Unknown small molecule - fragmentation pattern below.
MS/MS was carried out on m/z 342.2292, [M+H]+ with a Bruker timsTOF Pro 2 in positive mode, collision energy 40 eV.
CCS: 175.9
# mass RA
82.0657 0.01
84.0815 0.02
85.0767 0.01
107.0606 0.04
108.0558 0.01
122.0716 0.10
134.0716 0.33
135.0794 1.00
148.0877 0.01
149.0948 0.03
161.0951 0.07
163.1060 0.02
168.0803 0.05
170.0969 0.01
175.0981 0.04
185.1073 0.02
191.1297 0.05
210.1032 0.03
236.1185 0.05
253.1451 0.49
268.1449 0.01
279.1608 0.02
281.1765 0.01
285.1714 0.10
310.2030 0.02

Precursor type [M+H]+; M(neutral) = 342.2292 - 1.0073 = 341.2219 Da.
19 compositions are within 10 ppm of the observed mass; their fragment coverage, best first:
C19H27N5O +1.1 ppm, 92%
C16H28FN5O2 -2.3 ppm, 64%
C16H31N5OS -8.8 ppm, 64%
C17H32N3O2P -3.8 ppm, 62%
C18H32ClN3O -4.3 ppm, 46%
Most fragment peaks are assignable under C19H27N5O, so it is kept (+1.1 ppm, RDBE 9).
Explained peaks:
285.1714 C16H21N4O+, loss of C3H7N
253.1451 C15H17N4+, loss of C4H11NO
135.0794 C9H11O+, loss of C10H17N5
134.0716 C7H8N3+, loss of C12H20N2O
122.0716 C6H8N3+, loss of C13H20N2O
Parts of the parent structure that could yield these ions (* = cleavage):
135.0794 *c1cccc(C(C)OC)c1
We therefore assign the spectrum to COC(C)c1cccc(NCc2cnc(N3CCN(C)CC3)nc2)c1, a compound of formula C19H27N5O.
